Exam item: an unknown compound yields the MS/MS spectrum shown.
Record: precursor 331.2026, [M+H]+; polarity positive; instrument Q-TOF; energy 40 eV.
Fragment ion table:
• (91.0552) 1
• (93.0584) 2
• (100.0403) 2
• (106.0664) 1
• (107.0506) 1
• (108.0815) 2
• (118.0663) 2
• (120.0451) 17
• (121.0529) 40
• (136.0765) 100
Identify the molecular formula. C19H26N2O3
SMILES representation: c1ccc(N2CC(C(=O)NC3CCC(C)CC3)CC2=O)c(OC)c1
